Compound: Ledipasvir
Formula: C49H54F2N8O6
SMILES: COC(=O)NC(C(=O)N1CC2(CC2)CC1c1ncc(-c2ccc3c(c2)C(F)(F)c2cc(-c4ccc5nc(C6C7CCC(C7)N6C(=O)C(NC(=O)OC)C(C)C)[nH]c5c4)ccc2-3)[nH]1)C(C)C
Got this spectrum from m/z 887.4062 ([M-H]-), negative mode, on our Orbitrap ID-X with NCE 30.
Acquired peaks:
{"masses": [141.0663,730.3358,823.3557,855.3784],
 "heights": [1.00,0.21,0.14,0.27],
 "ion": ["C6H9N2O2-","","","C48H49F2N8O5-"]}
